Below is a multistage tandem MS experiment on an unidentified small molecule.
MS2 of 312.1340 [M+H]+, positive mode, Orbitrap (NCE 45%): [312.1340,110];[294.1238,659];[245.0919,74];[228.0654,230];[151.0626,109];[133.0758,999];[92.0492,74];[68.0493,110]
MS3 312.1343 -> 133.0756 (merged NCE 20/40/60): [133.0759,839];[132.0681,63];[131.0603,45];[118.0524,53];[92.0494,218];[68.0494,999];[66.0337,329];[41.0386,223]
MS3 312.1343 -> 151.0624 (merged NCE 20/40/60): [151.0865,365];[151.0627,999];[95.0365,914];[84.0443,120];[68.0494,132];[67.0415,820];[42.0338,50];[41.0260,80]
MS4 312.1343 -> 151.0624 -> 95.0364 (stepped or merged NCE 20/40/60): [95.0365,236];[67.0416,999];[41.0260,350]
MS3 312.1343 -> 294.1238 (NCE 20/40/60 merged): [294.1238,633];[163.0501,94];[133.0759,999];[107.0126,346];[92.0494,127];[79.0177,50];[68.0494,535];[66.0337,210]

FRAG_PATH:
C17H18N3O3+ -(C9H9NO3)-> C8H9N2+
C17H18N3O3+ -(C9H9N2O)-> C8H9NO2+ -(C3H4O)-> C5H5NO+
C17H18N3O3+ -(H2O)-> C17H16N3O2+
{"formula": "C17H17N3O3", "name": "2-Cyclopropyl-N-(2,3-dihydro-1,4-benzodioxin-6-yl)-6-methylpyrimidine-4-carboxamide", "smiles": "Cc1cc(C(=O)Nc2ccc3c(c2)OCCO3)nc(C2CC2)n1"}
